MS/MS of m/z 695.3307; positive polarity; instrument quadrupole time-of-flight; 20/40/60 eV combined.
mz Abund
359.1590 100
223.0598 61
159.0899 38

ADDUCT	[2M+Na]+
NEUTRAL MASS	336.1699
FORMULA	C18H20N6O
FRAGMENTS	359.1590 C18H20N6NaO+; 223.0598 C10H8N4NaO+; 159.0899 C8H12N2Na+
RDBE	12
SMILES	CC(c1ccccn1)N(C)C(=O)Nc1ccn(Cc2ccccn2)n1
